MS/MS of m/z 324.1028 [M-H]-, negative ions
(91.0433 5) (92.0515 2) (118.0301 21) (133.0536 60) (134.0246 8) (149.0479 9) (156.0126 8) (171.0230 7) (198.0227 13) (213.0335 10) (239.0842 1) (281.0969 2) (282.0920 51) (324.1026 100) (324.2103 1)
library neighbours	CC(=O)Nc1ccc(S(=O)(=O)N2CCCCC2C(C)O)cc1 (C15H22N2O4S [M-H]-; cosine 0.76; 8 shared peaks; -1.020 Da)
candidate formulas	C14H19N3O4S (+1.4 ppm), C7H16F5N7S (-2.2 ppm), C10H18F2N5O3P (-4.5 ppm); 55 CHNOPSFCl formulas within 10 ppm
formula	C14H19N3O4S
fragments	282.0920 C12H16N3O3S-, 213.0335 C8H9N2O3S-, 198.0227 C8H8NO3S-, 133.0536 C8H7NO-, 118.0301 C7H4NO-
smiles	C(C)(=O)Nc1ccc(S(=O)(=O)N2CCC(C(N)=O)CC2)cc1
instrument	Bruker timsTOF Pro 2
collision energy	stepped 20/40/60 eV
ccs	167.0
